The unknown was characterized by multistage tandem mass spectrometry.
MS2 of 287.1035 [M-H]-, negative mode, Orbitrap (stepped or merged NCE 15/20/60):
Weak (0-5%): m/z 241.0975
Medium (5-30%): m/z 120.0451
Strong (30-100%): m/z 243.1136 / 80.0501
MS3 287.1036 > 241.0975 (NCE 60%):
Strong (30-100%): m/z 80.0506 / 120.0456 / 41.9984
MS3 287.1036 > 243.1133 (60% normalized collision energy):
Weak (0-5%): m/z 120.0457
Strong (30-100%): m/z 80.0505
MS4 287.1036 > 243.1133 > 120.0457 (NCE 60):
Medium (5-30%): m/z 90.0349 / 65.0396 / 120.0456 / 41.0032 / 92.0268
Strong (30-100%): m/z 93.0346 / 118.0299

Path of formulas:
C15H15N2O4- -(CH2O2)-> C14H13N2O2-
C15H15N2O4- -(CO2)-> C14H15N2O2- -(C7H9NO)-> C7H6NO-
Formula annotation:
C15H16N2O4
Which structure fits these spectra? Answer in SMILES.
COc1ccc(C(NC(=O)c2c[nH]cc2C)C(=O)O)cc1
